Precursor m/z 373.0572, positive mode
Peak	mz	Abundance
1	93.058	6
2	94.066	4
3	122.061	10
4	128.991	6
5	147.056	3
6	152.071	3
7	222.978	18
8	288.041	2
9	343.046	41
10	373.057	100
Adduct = [M+H]+
Candidate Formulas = C18H14FN2O2PS (+0.4 ppm), C9H12ClF3N8OS (+1.0 ppm), C16H12ClF3N2O3 (+2.9 ppm); 191 CHNOPSFCl formulas within 10 ppm
Formula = C16H12ClF3N2O3
Smiles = O=C(Nc1cnc2c(c1)COCC2)c1ccc(OC(F)(F)F)c(Cl)c1
Instrument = Bruker timsTOF Pro 2
Collision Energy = stepped 20/40/60 eV
Ccs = 187.4
